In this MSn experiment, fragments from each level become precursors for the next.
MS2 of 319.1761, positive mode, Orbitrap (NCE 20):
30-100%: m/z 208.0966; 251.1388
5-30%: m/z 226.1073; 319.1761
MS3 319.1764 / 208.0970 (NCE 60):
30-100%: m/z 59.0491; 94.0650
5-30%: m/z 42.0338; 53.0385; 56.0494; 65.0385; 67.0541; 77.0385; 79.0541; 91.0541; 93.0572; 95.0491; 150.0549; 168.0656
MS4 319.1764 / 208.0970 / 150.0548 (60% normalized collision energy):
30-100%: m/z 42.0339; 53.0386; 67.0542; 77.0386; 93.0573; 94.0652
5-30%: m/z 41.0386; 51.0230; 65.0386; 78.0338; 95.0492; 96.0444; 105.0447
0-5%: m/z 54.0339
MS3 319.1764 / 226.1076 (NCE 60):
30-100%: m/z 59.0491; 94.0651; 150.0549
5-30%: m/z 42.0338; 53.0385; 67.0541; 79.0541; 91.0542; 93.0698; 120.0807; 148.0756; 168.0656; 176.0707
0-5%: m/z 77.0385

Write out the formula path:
C16H23N4O3+, minus C5H9N3 gives C11H14NO3+, minus C3H6O gives C8H8NO2+
{"adduct": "[M+H]+", "formula": "C16H22N4O3", "smiles": "COCCn1c(C)cc(C)c(C(=O)NCCn2cccn2)c1=O"}
